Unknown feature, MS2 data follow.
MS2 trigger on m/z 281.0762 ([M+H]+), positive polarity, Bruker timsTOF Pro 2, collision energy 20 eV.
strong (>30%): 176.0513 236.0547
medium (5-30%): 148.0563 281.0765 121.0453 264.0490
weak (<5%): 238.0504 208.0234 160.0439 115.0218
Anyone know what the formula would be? C13H13FN2O2S
Tentative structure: CC(SCc1coc(-c2ccc(F)cc2)n1)C(N)=O
